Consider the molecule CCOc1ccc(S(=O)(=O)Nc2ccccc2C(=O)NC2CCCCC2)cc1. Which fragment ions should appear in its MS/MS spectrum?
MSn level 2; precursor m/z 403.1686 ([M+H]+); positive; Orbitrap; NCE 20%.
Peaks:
100.1120	37	C6H14N+
119.0604	100	C7H7N2+
120.0444	5	C7H6NO+
174.0222	11	C6H8NO3S+
185.0269	10	C8H9O3S+
199.0174	6	C7H7N2O3S+
201.1388	41	C13H17N2+
218.1418	9	C13H18N2O+
278.0851	21	C14H16NO3S+
281.0961	24
304.0642	70	C15H14NO4S+
403.1689	21	C21H27N2O4S+
